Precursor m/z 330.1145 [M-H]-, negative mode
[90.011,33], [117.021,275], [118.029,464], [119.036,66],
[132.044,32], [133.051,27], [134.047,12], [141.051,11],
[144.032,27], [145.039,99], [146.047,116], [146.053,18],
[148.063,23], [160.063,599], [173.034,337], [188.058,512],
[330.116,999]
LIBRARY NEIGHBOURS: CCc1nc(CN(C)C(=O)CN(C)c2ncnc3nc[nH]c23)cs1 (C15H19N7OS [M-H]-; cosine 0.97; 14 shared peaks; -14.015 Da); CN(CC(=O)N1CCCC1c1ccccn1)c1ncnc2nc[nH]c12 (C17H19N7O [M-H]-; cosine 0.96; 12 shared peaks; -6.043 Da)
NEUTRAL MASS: 331.1215
CANDIDATE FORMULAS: C14H23ClN3O2P (+0.4 ppm), C14H17N7OS (+0.7 ppm), C12H24Cl2FN3O2 (-3.6 ppm), C11H15F6N5 (-4.2 ppm), C16H26ClNS2 (+6.8 ppm); 58 CHNOPSFCl formulas within 10 ppm
FORMULA: C14H17N7OS
PRECURSOR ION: C14H16N7OS-
SMILES: Cc1nc(CN(C)C(=O)CN(C)c2ncnc3nc[nH]c23)cs1
INSTRUMENT: Bruker timsTOF Pro 2
COLLISION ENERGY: 20/40/60 eV combined
CCS: 176.1
